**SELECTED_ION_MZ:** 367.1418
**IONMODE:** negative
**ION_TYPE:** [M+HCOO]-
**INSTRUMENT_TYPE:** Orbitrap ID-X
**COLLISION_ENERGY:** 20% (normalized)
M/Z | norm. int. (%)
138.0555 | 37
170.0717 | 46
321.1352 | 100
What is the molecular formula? C18H18N4O2
Annotated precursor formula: C19H19N4O4-
What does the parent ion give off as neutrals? CH2O2 (formic acid from the adduct) to 321.1352
Translate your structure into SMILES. Cc1cc(C(=O)N2CCc3[nH]cnc3C2c2cccnc2)oc1C
